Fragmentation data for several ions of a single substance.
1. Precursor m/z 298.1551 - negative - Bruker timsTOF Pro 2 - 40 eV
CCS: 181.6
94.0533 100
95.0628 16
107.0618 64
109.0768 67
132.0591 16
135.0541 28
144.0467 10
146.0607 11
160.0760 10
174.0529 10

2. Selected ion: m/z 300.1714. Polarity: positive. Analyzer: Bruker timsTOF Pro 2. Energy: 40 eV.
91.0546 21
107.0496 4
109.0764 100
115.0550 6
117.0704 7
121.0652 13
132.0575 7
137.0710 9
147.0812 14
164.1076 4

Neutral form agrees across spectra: 299.1624 from 298.1551 as [M-H]-; 299.1641 from 300.1714 as [M+H]+.
1. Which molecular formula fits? C17H21N3O2
2. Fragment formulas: from the [M-H]- precursor, 135.0541 C7H7N2O-, 109.0768 C6H9N2-, 107.0618 C6H7N2-, 95.0628 C5H7N2-, 94.0533 C5H6N2-
3. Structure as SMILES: COc1cccc(C2CC2NC(=O)Cc2c(C)n[nH]c2C)c1
4. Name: rac-2-(3,5-dimethyl-1H-pyrazol-4-yl)-N-[(1R,2S)-2-(3-methoxyphenyl)cyclopropyl]acetamide
